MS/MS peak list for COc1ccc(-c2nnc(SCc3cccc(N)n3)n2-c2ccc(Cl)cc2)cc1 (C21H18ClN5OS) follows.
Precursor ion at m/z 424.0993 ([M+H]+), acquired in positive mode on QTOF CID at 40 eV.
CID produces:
80.0505(63) (C5H6N+)
107.0610(166) (C6H7N2+)
139.0332(571) (C6H7N2S+)
271.0516(32)
286.0750(1000)
Collision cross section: 203.2
